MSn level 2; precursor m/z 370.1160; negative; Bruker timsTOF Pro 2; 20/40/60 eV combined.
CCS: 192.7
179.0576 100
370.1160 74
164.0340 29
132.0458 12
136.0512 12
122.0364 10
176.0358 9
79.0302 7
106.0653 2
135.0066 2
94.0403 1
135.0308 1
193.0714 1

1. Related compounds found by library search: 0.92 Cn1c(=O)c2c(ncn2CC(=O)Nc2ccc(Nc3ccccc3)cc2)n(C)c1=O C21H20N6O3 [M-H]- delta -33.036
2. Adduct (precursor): [M-H]-
3. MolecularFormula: C17H17N5O5
4. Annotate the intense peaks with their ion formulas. 179.0576 C7H7N4O2-, 164.0340 C8H6NO3-, 132.0458 C8H6NO-
5. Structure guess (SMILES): Cc1cc(NC(=O)Cn2cnc3c2c(=O)n(C)c(=O)n3C)ccc1C(=O)O
